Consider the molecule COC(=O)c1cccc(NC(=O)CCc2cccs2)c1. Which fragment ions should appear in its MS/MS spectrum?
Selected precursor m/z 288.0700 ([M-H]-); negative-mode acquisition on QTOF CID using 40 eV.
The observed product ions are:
strong (>30%): 91.0430 [C6H5N-] 111.0281 [C6H7S-] 135.0330 [C7H5NO2-] 150.0560 [C8H8NO2-]
medium (5-30%): 82.9962 [C4H3S-] 96.0040 [C5H4S-] 109.0121 [C6H5S-] 131.0377 [C8H5NO-] 190.0511 [C10H8NO3-]
weak (<5%): 157.0536 [C10H7NO-] 216.0654
Ion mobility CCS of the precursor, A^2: 173.2
